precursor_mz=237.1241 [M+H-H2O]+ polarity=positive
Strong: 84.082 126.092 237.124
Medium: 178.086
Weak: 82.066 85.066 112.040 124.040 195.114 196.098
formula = C12H18N2O4
smiles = CC(=O)NC1CCCN(C(=O)C2CC2C(=O)O)C1
name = 2-(3-acetamidopiperidine-1-carbonyl)cyclopropane-1-carboxylic acid
instrument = Bruker timsTOF Pro 2
collision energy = 20/40/60 eV combined
